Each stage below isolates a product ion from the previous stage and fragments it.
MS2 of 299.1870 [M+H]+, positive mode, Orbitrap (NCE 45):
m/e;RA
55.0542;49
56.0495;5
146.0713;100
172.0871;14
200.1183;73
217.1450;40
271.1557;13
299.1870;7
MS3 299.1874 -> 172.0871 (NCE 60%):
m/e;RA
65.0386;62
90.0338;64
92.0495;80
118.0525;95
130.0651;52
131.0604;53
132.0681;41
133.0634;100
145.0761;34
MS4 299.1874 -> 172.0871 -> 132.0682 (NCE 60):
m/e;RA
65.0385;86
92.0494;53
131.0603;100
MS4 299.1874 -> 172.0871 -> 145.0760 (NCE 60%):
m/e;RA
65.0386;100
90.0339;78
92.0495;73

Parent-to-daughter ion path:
C17H23N4O+ -(C7H13NO)-> C10H10N3+ -(C2H2N)-> C8H8N2+
C17H23N4O+ -(C7H13NO)-> C10H10N3+ -(CHN)-> C9H9N2+
Q: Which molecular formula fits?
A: C17H22N4O
Q: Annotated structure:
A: O=C(NC1CCN(c2nc3ccccc3[nH]2)CC1)C1CCC1
